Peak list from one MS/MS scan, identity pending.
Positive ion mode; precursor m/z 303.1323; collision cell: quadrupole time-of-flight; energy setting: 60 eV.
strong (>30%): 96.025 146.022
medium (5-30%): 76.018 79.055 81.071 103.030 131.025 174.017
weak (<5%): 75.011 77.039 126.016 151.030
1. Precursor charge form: [M+H]+
2. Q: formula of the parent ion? C14H18F3N2O2+
3. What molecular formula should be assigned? C14H17F3N2O2
4. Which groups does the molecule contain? amide; methoxy; pyridine; trifluoromethyl
5. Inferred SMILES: COC1CCCC(NC(=O)c2cccnc2C(F)(F)F)C1
6. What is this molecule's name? N-(3-methoxycyclohexyl)-2-(trifluoromethyl)pyridine-3-carboxamide
